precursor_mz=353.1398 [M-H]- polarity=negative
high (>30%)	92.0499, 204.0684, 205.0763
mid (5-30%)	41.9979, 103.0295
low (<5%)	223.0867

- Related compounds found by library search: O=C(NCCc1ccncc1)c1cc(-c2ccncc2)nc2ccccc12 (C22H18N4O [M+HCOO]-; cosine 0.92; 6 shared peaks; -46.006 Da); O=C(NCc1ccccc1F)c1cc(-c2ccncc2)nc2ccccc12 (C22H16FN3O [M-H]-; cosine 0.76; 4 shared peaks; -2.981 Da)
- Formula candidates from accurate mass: C12H24FN4O5P (+0.7 ppm), C14H22N6O3S (-0.9 ppm), C14H28ClN2O4P (-1.3 ppm), C22H18N4O (-2.8 ppm), C14H20ClFN8 (-3.6 ppm); 32 CHNOPSFCl formulas within 5 ppm
- Which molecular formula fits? C22H18N4O
- Looking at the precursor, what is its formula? C22H17N4O-
- Top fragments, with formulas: 205.0763 C14H9N2-, 204.0684 C14H8N2-, 92.0499 C6H6N-, 41.9979 CNO-
- Which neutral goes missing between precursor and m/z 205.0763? C8H8N2O
- Substructure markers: 41.9979 = cyanate
- 2D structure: O=C(NCCc1ccncc1)c1cc(-c2ccccn2)nc2ccccc12
- Common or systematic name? 2-(pyridin-2-yl)-N-[2-(pyridin-4-yl)ethyl]quinoline-4-carboxamide
- Which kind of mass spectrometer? Orbitrap ID-X
- CE: NCE 60%
